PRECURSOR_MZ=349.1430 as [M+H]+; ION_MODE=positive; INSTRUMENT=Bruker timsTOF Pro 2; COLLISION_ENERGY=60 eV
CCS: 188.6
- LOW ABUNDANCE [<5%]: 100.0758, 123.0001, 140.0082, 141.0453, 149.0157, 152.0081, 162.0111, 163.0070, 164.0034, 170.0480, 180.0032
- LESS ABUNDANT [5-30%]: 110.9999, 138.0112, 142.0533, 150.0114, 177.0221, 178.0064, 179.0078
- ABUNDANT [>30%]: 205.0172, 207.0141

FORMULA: C17H21ClN4O2
SMILES: O=C(NCCCN1CCOCC1)c1cnn(-c2ccc(Cl)cc2)c1
